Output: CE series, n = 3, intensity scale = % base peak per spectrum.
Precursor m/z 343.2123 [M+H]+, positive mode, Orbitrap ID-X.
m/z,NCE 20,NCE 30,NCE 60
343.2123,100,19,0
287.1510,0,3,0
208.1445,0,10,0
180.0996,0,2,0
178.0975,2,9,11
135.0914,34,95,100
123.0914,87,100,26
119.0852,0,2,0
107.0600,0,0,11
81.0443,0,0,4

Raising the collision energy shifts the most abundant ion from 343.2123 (C19H27N4O2+) to 135.0914 (C8H11N2+).
- Product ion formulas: 178.0975 C9H12N3O+; 135.0914 C8H11N2+; 123.0914 C7H11N2+; 107.0600 C6H7N2+
- Proposed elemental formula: C19H26N4O2
- Give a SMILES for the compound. N(Cc1cnn2c1CCCC2)C(=O)Nc1ccc(OCCCC)cc1
